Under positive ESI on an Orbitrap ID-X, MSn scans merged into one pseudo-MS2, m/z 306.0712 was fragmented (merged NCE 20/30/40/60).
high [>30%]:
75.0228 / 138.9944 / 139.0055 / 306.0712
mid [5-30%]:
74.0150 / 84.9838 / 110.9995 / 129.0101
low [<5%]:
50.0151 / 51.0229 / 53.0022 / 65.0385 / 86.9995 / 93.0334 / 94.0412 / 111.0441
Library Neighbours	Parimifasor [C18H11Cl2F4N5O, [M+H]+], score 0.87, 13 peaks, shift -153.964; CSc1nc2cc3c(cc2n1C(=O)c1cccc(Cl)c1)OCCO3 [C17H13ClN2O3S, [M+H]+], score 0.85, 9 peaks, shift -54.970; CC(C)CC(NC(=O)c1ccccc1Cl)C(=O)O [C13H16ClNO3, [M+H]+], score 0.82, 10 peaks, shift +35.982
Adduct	[M+H]+
Formula	C16H16ClNOS
Smiles	c1cc(C2CCN(C(=O)c3ccccc3Cl)CC2)cs1
